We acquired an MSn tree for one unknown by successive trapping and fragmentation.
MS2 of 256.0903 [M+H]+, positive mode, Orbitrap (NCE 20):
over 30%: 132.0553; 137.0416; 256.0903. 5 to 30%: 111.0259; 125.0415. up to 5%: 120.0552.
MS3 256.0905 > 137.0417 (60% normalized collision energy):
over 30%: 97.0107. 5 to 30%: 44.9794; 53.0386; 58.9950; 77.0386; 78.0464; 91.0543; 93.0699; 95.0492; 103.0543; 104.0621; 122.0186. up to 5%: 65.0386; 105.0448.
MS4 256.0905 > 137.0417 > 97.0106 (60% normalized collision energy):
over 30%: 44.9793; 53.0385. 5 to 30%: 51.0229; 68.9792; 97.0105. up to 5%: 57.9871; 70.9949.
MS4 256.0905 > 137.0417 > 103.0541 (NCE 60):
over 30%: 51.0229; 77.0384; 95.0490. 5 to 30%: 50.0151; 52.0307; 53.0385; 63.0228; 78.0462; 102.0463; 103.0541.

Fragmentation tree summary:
C14H14N3S+ -(C6H5N3)-> C8H9S+ -(C3H4)-> C5H5S+
C14H14N3S+ -(C6H5N3)-> C8H9S+ -(H2S)-> C8H7+
Which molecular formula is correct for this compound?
C14H13N3S
Give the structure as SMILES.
CC1c2ccsc2CCN1c1ccc(C#N)cn1
Molecule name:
6-{4-methyl-4H,5H,6H,7H-thieno[3,2-c]pyridin-5-yl}pyridine-3-carbonitrile
